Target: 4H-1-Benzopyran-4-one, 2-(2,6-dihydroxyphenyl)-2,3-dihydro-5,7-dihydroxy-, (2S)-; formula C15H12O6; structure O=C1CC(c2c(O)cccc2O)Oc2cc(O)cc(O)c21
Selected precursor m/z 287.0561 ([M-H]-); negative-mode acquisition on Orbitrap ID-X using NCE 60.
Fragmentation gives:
m/z | intensidad [%]
161.0244 | 37
135.0450 | 20
133.0294 | 16
125.0242 | 62
91.0551 | 7
83.0136 | 10
67.0186 | 12
57.0342 | 100
